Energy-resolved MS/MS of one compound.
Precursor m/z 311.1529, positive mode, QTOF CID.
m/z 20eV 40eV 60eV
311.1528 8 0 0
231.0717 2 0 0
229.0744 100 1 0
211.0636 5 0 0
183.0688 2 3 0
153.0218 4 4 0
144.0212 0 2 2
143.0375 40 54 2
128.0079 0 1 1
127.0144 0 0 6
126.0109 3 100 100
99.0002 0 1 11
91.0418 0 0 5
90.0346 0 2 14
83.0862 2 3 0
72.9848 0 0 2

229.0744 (C10H14ClN2O2+) is most intense at low collision energy but is overtaken by 126.0109 (C6H5ClN+) at high collision energy.
- Identify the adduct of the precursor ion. [M+H]+
- Identify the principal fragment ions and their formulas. 229.0744 C10H14ClN2O2+, 143.0375 C6H8ClN2+, 126.0109 C6H5ClN+, 90.0346 C6H4N+
- Based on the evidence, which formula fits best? C16H23ClN2O2
- Structure, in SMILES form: CCC(OC1CCCCC1)C(=O)NCc1ccc(Cl)cn1
